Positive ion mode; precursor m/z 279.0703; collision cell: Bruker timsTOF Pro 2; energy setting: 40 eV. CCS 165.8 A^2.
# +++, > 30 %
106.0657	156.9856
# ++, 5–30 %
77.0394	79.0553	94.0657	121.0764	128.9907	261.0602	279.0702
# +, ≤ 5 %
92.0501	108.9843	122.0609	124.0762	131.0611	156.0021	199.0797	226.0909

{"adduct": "[M+H]+", "formula": "C14H12ClFN2O", "smiles": "Cc1ccc(CNC(=O)c2ccc(Cl)cc2F)cn1"}
